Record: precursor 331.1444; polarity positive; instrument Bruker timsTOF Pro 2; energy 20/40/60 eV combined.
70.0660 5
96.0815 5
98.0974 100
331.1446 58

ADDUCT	[M+H]+
FORMULA	C13H22N4O4S
FRAGMENTS	98.0974 C6H12N+; 96.0815 C6H10N+; 70.0660 C4H8N+
GROUPS	tertiary amine; sulfonamide; piperidine; pyrimidine
SMILES	CN1CCCC(N(C)S(=O)(=O)c2cn(C)c(=O)n(C)c2=O)C1
